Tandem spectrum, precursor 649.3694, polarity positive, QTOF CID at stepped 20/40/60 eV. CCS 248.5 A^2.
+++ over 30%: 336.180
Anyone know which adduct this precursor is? [2M+Na]+. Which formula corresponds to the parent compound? C17H23N5O. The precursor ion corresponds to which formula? C34H46N10NaO2+.
